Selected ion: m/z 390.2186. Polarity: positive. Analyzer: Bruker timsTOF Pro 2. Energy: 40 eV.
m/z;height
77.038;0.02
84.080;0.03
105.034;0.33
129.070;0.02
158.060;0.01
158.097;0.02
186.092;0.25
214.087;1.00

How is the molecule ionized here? [M+H]+. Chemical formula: C24H27N3O2. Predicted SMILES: O=C(CCCc1ncc(-c2ccccc2)o1)N1CCC(Nc2ccccc2)CC1.
